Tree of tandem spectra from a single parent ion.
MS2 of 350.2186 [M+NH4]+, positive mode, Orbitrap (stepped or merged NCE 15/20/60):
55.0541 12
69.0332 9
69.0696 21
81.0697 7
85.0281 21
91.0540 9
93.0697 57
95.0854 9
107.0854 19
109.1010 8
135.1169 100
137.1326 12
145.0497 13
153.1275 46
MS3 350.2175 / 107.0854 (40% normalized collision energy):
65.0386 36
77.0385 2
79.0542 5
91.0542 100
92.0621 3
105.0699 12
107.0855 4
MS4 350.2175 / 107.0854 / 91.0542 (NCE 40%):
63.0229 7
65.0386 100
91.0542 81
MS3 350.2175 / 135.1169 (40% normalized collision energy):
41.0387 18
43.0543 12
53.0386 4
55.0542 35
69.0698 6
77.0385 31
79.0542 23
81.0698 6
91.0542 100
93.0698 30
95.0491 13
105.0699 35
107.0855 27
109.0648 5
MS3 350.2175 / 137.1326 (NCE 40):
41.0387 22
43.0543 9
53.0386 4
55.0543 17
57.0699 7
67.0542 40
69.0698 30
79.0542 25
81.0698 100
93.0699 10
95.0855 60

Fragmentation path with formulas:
C16H32NO7+, minus C8H21NO7 gives C8H11+, minus CH4 gives C7H7+
C16H32NO7+, minus C6H17NO7 gives C10H15+
C16H32NO7+, minus C6H15NO7 gives C10H17+
Formula: C16H28O7
Smiles: CC(C)=CCC(O)C(C)=CCOC1OC(CO)C(O)C(O)C1O
Name: Rosiridin
Main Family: Crassulaceae
